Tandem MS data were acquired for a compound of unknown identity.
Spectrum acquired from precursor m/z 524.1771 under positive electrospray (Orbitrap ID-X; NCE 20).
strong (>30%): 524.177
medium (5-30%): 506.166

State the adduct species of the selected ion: [M+H]+. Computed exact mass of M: 523.1701. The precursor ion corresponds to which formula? C28H28ClF5NO+. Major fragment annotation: 506.166 C28H26ClF5N+. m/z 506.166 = C28H26ClF5N+. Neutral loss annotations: H2O (water) to 506.166. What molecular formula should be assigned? C28H27ClF5NO. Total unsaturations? 13. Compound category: Benzenoids > Benzene and substituted derivatives > Diphenylmethanes. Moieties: alcohol; tertiary amine; benzene ring; piperidine; trifluoromethyl; aryl fluoride; aryl chloride. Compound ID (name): Penfluridol. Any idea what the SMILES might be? OC1(c2ccc(Cl)c(C(F)(F)F)c2)CCN(CCCC(c2ccc(F)cc2)c2ccc(F)cc2)CC1.
